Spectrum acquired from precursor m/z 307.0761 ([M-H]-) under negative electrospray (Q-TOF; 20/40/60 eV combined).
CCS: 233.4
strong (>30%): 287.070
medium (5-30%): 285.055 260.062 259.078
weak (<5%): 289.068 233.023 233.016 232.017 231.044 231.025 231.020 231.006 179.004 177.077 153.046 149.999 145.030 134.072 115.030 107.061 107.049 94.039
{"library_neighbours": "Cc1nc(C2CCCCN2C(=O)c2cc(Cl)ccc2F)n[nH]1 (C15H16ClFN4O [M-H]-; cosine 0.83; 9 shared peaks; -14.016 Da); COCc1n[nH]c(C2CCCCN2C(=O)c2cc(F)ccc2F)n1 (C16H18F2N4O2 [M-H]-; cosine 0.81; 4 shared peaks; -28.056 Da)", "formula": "C14H14ClFN4O", "fragments": "287.070 C14H12ClN4O-; 260.062 C13H11ClN3O-; 233.023 C10H6ClN4O-", "neutral_losses": "FH (hydrogen fluoride) to 287.070", "smiles": "C1(c2nc[nH]n2)CCCCN1C(=O)c1cc(Cl)ccc1F", "name": "1-(5-chloro-2-fluorobenzoyl)-2-(1H-1,2,4-triazol-3-yl)piperidine"}
